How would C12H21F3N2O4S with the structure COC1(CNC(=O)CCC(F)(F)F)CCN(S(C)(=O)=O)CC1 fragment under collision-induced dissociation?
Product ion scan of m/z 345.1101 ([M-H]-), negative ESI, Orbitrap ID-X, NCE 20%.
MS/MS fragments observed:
> 30 %: [305.0975 [C12H18FN2O4S-]; 325.1037 [C12H19F2N2O4S-]]
5–30 %: [146.0612; 221.1296; 225.0702 [C10H13N2O2S-]; 273.0715 [C11H14FN2O3S-]; 285.0916 [C12H17N2O4S-]; 345.1099 [C12H20F3N2O4S-]]
≤ 5 %: [93.9969 [CH4NO2S-]; 99.0128; 118.0663; 226.0542 [C10H12NO3S-]; 246.0603; 253.0651; 258.0805 [C11H16NO4S-]; 293.0787]
